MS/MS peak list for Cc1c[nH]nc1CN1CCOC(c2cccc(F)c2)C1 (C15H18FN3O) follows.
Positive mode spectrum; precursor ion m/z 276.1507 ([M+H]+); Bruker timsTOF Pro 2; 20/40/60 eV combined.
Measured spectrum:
- major [> 30 %]: 95.061 182.098 276.151
- moderate [5–30 %]: 68.050 215.098
- minor [≤ 5 %]: 109.045 133.045 138.072 138.103 150.072 164.088 203.098
CCS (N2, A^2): 166.2
